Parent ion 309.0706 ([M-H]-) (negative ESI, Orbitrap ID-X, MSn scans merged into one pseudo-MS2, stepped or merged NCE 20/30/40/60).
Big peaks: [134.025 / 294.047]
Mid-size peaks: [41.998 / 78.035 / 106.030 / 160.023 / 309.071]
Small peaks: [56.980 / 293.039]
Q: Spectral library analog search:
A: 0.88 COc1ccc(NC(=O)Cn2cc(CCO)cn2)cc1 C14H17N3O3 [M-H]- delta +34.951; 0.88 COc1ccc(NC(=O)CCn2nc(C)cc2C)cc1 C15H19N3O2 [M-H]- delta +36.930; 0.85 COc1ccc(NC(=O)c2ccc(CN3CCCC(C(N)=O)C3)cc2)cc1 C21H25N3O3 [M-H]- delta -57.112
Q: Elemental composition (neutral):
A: C17H14N2O2S
Q: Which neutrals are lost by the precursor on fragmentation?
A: CH3 (a methyl radical) to 294.047
Q: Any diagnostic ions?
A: 41.998 = cyanate
Q: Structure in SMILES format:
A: COc1ccc(NC(=O)c2ccc(-c3ccsc3)nc2)cc1
Q: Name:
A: N-(4-METHOXYPHENYL)-6-(THIOPHEN-3-YL)PYRIDINE-3-CARBOXAMIDE
